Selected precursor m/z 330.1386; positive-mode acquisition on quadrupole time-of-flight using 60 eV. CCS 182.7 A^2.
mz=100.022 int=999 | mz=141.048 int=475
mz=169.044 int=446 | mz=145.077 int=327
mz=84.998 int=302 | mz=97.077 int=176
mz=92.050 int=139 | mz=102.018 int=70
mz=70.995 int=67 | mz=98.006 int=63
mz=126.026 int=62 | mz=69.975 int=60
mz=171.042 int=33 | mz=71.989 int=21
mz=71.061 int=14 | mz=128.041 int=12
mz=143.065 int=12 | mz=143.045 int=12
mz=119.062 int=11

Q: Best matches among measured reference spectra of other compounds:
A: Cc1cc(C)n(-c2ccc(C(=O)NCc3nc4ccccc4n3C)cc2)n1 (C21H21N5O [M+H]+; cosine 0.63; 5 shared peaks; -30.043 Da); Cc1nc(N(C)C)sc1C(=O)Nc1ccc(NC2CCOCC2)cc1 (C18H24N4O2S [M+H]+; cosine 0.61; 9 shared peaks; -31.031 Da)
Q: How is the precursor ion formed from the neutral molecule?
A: [M+H]+
Q: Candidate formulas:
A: C16H19N5OS (+0.9 ppm), C12H22ClF2N3O3 (-1.4 ppm), C13H25F2NO2S2 (+5.6 ppm), C12H21F2NO7 (+8.2 ppm), C13H20ClF4N3 (+9.5 ppm); 43 CHNOPSFCl formulas within 10 ppm
Q: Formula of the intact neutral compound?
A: C16H19N5OS
Q: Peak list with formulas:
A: 171.042 C9H5N3O+, 169.044 C7H9N2OS+, 145.077 C9H9N2+, 141.048 C6H9N2S+, 126.026 C5H6N2S+, 100.022 C4H6NS+, 98.006 C4H4NS+
Q: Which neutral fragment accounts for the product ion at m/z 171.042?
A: C7H15N2S
Q: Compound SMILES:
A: c1ccc2nc(C(C)NC(=O)c3sc(N(C)C)nc3C)[nH]c2c1
